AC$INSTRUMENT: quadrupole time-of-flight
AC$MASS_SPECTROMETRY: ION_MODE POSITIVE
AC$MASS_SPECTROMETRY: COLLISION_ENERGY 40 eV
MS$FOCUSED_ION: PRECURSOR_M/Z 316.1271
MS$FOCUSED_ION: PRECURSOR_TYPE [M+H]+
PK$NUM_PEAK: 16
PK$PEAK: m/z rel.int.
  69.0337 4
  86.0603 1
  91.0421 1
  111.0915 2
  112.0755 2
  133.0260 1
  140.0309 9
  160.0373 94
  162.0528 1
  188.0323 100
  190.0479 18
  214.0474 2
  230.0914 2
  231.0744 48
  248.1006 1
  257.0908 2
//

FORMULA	C14H16F3N3O2
SMILES	Cc1ncc(C(F)(F)F)cc1C(=O)N1CCNC(=O)CC1C
